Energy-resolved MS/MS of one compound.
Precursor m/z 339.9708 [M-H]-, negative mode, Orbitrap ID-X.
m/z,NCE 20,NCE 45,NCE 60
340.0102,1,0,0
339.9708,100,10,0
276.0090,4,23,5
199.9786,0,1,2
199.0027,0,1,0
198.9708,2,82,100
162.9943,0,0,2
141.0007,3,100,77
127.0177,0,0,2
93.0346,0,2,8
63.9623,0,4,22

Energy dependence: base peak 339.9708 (C13H8Cl2N3O2S-) at low CE -> 198.9708 (C7H3Cl2N3-) at high CE.
Which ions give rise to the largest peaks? 198.9708 C7H3Cl2N3-; 141.0007 C6H5O2S-; 63.9623 O2S-. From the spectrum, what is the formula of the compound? C13H9Cl2N3O2S. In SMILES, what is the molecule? O=S(=O)(Nc1nc2cc(Cl)c(Cl)cc2[nH]1)c1ccccc1.
